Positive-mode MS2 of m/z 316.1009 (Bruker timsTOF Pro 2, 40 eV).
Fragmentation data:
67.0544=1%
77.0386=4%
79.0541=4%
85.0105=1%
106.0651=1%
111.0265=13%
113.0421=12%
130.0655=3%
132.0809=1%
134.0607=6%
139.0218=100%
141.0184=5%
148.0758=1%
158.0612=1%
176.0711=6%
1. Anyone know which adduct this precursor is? [M+H]+
2. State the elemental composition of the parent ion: C17H18NO3S+
3. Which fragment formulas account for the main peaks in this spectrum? 139.0218 C7H7OS+; 113.0421 C6H9S+; 111.0265 C6H7S+
4. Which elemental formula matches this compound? C17H17NO3S
5. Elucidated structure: O=C(O)C1CC1c1ccc(NC(=O)c2cc(C)sc2C)cc1
